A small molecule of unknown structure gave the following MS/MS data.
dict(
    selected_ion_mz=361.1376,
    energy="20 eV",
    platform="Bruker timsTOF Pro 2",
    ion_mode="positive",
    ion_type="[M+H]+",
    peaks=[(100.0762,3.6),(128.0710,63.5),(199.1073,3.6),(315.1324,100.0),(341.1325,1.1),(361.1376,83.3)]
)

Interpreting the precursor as [M+H]+ gives M = 361.1376 - 1.0073, i.e. 360.1303 Da.
Accurate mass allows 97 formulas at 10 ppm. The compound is C16H19F3N2O4 (+1.8 ppm, 7 rings plus double bonds).
Fragment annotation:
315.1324 C15H18F3N2O2+, loss of formic acid (or H2O + CO) (CH2O2)
199.1073 C9H15N2O3+, loss of C7H5F3O
128.0710 C6H10NO2+, loss of C10H10F3NO2
100.0762 C5H10NO+, loss of C11H10F3NO3
These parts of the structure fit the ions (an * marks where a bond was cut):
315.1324 *C1CCCN1CC(=O)NCCOc1ccc(C(F)(F)F)cc1
199.1073 *CCNC(=O)CN1CCCC1C(=O)O
128.0710 *CN1CCCC1C(=O)O
100.0762 *C(=O)C1CCCN1*
Identified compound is 1-[({2-[4-(trifluoromethyl)phenoxy]ethyl}carbamoyl)methyl]pyrrolidine-2-carboxylic acid; C16H19F3N2O4; O=C(CN1CCCC1C(=O)O)NCCOc1ccc(C(F)(F)F)cc1
